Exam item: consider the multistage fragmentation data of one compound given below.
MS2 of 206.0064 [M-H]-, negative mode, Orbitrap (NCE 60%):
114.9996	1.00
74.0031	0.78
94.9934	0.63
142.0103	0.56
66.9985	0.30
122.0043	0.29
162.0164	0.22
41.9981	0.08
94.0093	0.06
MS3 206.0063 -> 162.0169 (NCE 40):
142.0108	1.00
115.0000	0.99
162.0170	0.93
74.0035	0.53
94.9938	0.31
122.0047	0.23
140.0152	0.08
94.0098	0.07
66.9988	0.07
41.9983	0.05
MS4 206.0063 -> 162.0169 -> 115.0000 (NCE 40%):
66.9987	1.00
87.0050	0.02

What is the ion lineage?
C7H3F3NO3- -(CO2)-> C6H3F3NO- -(CH2FN)-> C5HF2O-
Q: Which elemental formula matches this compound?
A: C7H4F3NO3
Q: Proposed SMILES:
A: O=C(O)c1cc(C(F)(F)F)c[nH]c1=O
